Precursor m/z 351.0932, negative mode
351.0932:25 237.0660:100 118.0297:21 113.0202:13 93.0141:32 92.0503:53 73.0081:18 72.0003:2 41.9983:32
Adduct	[M-H]-
Formula	C20H14F2N2O2
Precursor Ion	C20H13F2N2O2-
Fragments	237.0660 C14H9N2O2-; 93.0141 C6H2F-; 92.0503 C6H6N-
Smiles	c1(C(=O)Nc2ccccc2)ccc(NC(=O)c2cc(F)ccc2F)cc1
Instrument	Orbitrap ID-X, MSn scans merged into one pseudo-MS2
Collision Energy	stepped or merged NCE 20/30/40/60
